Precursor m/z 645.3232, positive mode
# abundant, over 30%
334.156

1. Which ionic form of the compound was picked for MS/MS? [2M+Na]+
2. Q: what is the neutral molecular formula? C15H25N3O2S
3. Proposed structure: CC(C)c1nc(CCNC(=O)N2CCCC(C)(O)C2)cs1
4. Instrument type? Bruker timsTOF Pro 2
5. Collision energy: 60 eV
6. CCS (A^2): 243.5
